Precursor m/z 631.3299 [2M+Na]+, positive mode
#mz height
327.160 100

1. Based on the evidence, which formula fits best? C16H21FN4O
2. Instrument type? Bruker timsTOF Pro 2
3. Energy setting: stepped 20/40/60 eV
4. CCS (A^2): 243.3
